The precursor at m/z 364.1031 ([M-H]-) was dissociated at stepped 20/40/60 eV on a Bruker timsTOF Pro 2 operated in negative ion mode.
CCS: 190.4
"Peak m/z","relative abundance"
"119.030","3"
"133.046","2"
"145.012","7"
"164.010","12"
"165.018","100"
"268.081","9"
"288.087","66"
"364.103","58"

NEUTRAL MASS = 365.1097
CANDIDATE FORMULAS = C18H20FNO4S (+1.8 ppm), C10H16FN7O7 (+2.3 ppm), C16H22F3NOS2 (+2.4 ppm), C12H20ClF4N3O3 (-7.0 ppm); 102 CHNOPSFCl formulas within 10 ppm
FORMULA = C18H20FNO4S
FRAGMENTS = 288.087 C16H15FNOS-; 268.081 C16H14NOS-; 165.018 C9H6FS-; 164.010 C9H5FS-; 145.012 C9H5S-
GROUPS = carboxylic acid, amide, methoxy, benzene ring, piperidine, thiophene, aryl fluoride
SMILES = COCC1(C(=O)O)CCN(C(=O)c2sc3cc(F)ccc3c2C)CC1
